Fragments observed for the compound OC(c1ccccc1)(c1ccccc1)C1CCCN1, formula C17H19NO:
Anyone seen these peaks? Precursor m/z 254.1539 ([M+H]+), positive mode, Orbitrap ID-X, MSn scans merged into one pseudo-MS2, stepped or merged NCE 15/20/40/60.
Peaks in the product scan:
|mass|Relative|Annotation|
|:---|:---|:---|
|236.1435|1.00|C17H18N+|
|130.0651|0.32|C9H8N+|
|158.0964|0.23|C11H12N+|
|77.0385|0.12|C6H5+|
|117.0573|0.10|C8H7N+|
|103.0541|0.10|C8H7+|
|91.0542|0.10|C7H7+|
|208.1124|0.09|C15H14N+|
|167.0856|0.08|C13H11+|
|178.0778|0.07|C14H10+|
|254.1543|0.07|C17H20NO+|
|95.0490|0.06||
